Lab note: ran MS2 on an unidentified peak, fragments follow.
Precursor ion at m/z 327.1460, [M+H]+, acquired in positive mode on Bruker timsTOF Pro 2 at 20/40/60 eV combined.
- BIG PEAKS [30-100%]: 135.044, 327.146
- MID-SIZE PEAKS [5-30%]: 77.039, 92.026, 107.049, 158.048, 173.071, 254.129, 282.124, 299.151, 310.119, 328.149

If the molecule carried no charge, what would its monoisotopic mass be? 326.1379. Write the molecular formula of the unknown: C17H18N4O3. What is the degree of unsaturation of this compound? 11. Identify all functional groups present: amide; methoxy; nitrile; benzene ring; piperidine. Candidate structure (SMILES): COc1ccc(-c2nc(C#N)c(N3CCC(C(N)=O)CC3)o2)cc1.
